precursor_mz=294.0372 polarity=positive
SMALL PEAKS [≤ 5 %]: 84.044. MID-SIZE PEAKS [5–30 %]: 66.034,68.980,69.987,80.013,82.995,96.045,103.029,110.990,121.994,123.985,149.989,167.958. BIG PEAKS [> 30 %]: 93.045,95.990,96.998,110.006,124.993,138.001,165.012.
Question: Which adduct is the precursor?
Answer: [M+H]+
Question: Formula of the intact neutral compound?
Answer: C12H11N3O2S2
Question: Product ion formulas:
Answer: 165.012 C7H5N2OS+; 149.989 C6H2N2OS+; 110.990 C5H3OS+; 110.006 C5H4NS+; 96.998 C4H3NS+; 96.045 C5H6NO+; 95.990 C4H2NS+; 80.013 C4H2NO+
Question: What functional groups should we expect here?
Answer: thioether; thiophene; pyrimidine
Question: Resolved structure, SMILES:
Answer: Cc1cc(CSc2nc3sccc3c(=O)n2C)no1
Question: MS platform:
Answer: Bruker timsTOF Pro 2
Question: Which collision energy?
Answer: 60 eV
Question: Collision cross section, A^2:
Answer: 158.9
